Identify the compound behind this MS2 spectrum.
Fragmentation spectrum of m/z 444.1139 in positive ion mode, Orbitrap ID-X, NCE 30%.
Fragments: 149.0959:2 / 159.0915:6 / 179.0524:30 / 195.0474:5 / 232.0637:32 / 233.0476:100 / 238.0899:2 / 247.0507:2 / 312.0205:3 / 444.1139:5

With [M+H]+ as the ion type, we get M = 444.1139 - 1.0073 = 443.1066.
Of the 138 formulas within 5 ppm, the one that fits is C22H22ClN3O3S (-0.9 ppm, RDBE 13).
Fragment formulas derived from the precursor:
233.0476 C12H10ClN2O+, loss of C10H13NO2S
232.0637 C12H11ClN3+, loss of C10H12O3S
195.0474 C10H11O2S+, loss of C12H12ClN3O
179.0524 C10H11OS+, loss of C12H12ClN3O2
159.0915 C10H11N2+, loss of C12H12ClNO3S
In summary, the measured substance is O=c1ccc(-c2ccc(Cl)cc2)nn1CCNS(=O)(=O)c1ccc2c(c1)CCCC2, of composition C22H22ClN3O3S.
